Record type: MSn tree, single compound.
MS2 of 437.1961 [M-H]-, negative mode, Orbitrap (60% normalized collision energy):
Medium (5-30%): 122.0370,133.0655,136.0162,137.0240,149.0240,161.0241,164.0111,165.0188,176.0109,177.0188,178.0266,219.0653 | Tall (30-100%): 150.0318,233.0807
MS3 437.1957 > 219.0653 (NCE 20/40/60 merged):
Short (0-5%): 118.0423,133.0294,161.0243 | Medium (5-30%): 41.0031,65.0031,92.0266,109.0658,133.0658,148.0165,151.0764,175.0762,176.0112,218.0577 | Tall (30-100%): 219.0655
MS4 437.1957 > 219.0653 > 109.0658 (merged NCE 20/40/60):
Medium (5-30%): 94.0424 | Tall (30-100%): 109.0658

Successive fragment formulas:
C26H29O6- -(C14H18O2)-> C12H11O4- -(C5H2O3)-> C7H9O-
Best-fit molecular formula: C26H30O6. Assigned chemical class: Isoflavonoids / O-methylated isoflavonoids. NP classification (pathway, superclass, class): Shikimates and Phenylpropanoids / Isoflavonoids / Isoflavanones. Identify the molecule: Tomentosanol A. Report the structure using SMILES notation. C=CC(C)(C)c1cc(C2COc3cc(O)c(CC=C(C)C)c(O)c3C2=O)c(OC)cc1O. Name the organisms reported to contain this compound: Sophora tonkinensis, Sophora tomentosa.
